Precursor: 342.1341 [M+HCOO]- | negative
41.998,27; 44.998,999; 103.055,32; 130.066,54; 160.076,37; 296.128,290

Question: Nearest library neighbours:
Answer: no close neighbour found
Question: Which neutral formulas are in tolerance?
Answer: C18H19NO3 (-2.0 ppm), C10H21ClFN5O2 (-3.0 ppm), C11H16FN7O2 (+3.2 ppm); 14 CHNOPSFCl formulas within 5 ppm
Question: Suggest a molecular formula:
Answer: C18H19NO3
Question: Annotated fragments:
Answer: 296.128 C18H18NO3-; 160.076 C10H10NO-; 130.066 C9H8N-; 103.055 C8H7-
Question: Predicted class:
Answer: Cinnamic acid amides
Question: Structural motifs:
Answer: amide, alcohol, methoxy, benzene ring
Question: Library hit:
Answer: (-)-aegeline
Question: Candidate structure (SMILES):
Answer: COc1ccc(C(O)CNC(=O)C=Cc2ccccc2)cc1
Question: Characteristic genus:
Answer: Aegle
Question: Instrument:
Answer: Orbitrap ID-X, MSn scans merged into one pseudo-MS2
Question: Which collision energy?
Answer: merged NCE 15/20/40/60
